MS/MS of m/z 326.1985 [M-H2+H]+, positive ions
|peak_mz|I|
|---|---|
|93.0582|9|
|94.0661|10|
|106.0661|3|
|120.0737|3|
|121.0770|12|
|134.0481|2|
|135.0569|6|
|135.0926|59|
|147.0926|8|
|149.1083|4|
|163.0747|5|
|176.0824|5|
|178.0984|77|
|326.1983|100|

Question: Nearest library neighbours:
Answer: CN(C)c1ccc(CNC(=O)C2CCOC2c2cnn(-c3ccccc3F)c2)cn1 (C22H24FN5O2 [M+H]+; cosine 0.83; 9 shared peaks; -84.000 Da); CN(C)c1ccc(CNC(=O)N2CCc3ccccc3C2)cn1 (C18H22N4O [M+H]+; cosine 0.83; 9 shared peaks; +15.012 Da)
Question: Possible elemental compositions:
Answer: C15H26FN5O2 (-0.5 ppm), C16H30N3O2P (-2.1 ppm), C18H25N5O (+2.9 ppm), C14H30FNO6 (+3.5 ppm), C13H25F4N5 (+6.9 ppm); 16 CHNOPSFCl formulas within 10 ppm
Question: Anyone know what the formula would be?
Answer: C18H25N5O
Question: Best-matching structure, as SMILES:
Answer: Cn1cccc1CNC1CCC(=O)N(C2CC2)C1c1nccn1C
Question: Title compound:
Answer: (5R,6R)-1-cyclopropyl-6-(1-methyl-1H-imidazol-2-yl)-5-{[(1-methyl-1H-pyrrol-2-yl)methyl]amino}piperidin-2-one
Question: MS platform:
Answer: Bruker timsTOF Pro 2
Question: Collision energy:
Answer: stepped 20/40/60 eV
Question: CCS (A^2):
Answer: 172.2
